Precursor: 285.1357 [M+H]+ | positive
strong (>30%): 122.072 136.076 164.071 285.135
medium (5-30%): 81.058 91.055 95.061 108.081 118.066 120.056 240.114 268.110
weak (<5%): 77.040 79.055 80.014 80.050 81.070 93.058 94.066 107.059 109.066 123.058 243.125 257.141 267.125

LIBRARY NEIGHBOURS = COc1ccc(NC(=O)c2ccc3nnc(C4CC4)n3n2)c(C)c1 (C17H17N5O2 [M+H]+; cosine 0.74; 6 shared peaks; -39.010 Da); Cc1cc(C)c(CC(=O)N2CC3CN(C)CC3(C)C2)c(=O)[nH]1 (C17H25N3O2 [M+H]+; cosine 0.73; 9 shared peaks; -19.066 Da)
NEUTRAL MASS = 284.1273
FORMULA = C15H16N4O2
FRAGMENTS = 268.110 C15H14N3O2+, 136.076 C8H10NO+, 122.072 C6H8N3+
SMILES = Cn1ccc(-c2noc(-c3noc4c3CCCCC4)n2)c1
INSTRUMENT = Bruker timsTOF Pro 2
COLLISION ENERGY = stepped 20/40/60 eV
CCS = 167.1
